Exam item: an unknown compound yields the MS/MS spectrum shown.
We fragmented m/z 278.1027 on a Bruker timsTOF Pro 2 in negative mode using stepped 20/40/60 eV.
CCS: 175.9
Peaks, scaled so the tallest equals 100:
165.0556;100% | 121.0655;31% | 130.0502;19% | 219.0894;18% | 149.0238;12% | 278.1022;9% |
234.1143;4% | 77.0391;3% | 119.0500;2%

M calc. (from [M-H]-): 278.1027 + 1.0073 = 279.1100 Da
22 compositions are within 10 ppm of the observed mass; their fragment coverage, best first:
C12H19F2NO2S -1.7 ppm, 98%
C14H17NO5 -2.5 ppm, 98%
C8H18N5O4P +1.2 ppm, 91%
C10H13N7O3 +7.1 ppm, 88%
C12H16F3NO3 +6.3 ppm, 82%
Candidate C14H17NO5 preferred (-2.5 ppm, RDBE 7); candidates such as C12H19F2NO2S achieve the same coverage only with more heteroatom kinds.
Interpretation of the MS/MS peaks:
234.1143 C13H16NO3-, loss of carbon dioxide (CO2)
219.0894 C12H13NO3-, loss of C2H3O2
130.0502 C5H8NO3-, loss of C9H8O2
121.0655 C8H9O-, loss of C6H7NO4
Bond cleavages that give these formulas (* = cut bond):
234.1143 *C1COCCN1C(=O)C(OC)c1ccccc1
219.0894 *OC(C(=O)N1CCOCC1*)c1ccccc1
130.0502 *N1CCOCC1C(=O)O
121.0655 *C(OC)c1ccccc1
This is 4-[(2R)-2-methoxy-2-phenylacetyl]morpholine-3-carboxylic acid (C14H17NO5): COC(C(=O)N1CCOCC1C(=O)O)c1ccccc1
